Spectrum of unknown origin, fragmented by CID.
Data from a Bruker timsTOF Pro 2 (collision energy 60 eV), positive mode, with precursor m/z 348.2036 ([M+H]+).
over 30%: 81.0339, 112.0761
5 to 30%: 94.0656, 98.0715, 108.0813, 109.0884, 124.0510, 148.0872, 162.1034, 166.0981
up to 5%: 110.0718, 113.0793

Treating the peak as [M+H]+ leaves a neutral of 348.2036 - 1.0073 = 347.1963 Da.
Of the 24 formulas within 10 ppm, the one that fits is C17H25N5O3 (+1.7 ppm, RDBE 8).
Main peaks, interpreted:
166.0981 C8H12N3O+, loss of C9H14N2O2
162.1034 C9H12N3+, loss of C8H14N2O3
148.0872 C8H10N3+, loss of C9H16N2O3
124.0510 C5H6N3O+, loss of C12H20N2O2
112.0761 C6H10NO+, loss of C11H16N4O2
109.0884 C7H11N+, loss of C10H15N4O3
108.0813 C7H10N+, loss of C10H16N4O3
98.0715 C4H8N3+, loss of C13H18N2O3
81.0339 C5H5O+, loss of C12H21N5O2
Suggested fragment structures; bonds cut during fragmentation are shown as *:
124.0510 *C(*)(O)Cc1nncn1C
112.0761 *N(C)Cc1ccco1
98.0715 *Cc1nncn1C
81.0339 *Cc1ccco1
Correct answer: CN(Cc1ccco1)C(=O)CN1CCCC(O)(Cc2nncn2C)C1 with formula C17H25N5O3
